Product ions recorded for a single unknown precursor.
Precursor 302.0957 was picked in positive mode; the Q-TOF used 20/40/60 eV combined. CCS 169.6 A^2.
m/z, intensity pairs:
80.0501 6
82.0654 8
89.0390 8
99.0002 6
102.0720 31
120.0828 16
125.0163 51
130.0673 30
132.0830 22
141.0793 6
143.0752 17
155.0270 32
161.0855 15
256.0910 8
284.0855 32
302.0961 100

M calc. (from [M+H]+): 302.0957 - 1.0073 = 301.0884 Da
Taking C14H17ClFNO3 from the 44 candidates at 10 ppm (+1.1 ppm error, RDBE 6).
Fragment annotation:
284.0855 C14H16ClFNO2+, loss of water (H2O)
161.0855 C7H12FNO2+, loss of C7H6ClO
143.0752 C7H10FNO+, loss of C7H8ClO2
132.0830 C6H11FNO+, loss of C8H7ClO2
130.0673 C6H9FNO+, loss of C8H9ClO2
120.0828 C5H11FNO+, loss of C9H7ClO2
102.0720 C5H9FN+, loss of C9H9ClO3
89.0390 C7H5+, loss of C7H13ClFNO3
82.0654 C5H8N+, loss of C9H10ClFO3
Assign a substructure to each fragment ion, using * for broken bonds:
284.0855 *CC1CC(F)CN1C(=O)COc1ccc(Cl)cc1C
161.0855 *CC(=O)N1CC(F)CC1CO
143.0752 *CC(=O)N1CC(F)CC1C*
120.0828 *N1CC(F)CC1CO
Our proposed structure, Cc1cc(Cl)ccc1OCC(=O)N1CC(F)CC1CO, matches the formula C14H17ClFNO3.
Chiral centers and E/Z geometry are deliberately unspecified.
